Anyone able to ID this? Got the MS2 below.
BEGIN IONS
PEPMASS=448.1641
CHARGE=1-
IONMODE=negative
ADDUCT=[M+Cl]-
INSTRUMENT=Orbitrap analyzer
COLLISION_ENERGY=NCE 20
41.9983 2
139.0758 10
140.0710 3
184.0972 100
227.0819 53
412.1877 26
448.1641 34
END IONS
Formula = C22H27N3O5
Smiles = NC(=O)c1ccccc1Oc1ccc(NC(=O)NC(CCO)C2CCOCC2)cc1
